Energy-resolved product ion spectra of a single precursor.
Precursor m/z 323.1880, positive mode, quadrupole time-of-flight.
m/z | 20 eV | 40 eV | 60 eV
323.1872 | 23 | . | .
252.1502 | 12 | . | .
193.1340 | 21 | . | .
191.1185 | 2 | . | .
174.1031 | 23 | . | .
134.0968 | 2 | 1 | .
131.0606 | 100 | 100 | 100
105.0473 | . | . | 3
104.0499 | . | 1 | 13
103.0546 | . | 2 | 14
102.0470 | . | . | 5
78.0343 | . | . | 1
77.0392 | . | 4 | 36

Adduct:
[M+H]+
Which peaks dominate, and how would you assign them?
193.1340 C11H17N2O+; 174.1031 C10H12N3+; 131.0606 C8H7N2+; 104.0499 C7H6N+; 103.0546 C8H7+; 77.0392 C6H5+
Best-fit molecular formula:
C19H22N4O
Can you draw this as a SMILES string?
CCc1ccccc1NC(=O)CN(C)Cc1ccc2cn[nH]c2c1
